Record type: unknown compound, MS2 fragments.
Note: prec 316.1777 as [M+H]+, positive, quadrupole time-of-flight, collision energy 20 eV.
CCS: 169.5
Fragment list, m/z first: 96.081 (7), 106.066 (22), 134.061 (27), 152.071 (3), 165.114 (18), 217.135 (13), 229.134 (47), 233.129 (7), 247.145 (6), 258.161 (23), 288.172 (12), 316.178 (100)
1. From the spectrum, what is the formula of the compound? C16H21N5O2
2. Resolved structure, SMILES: CCc1ccnc(C(=O)N2CCCC(O)(Cn3ccnn3)C2)c1
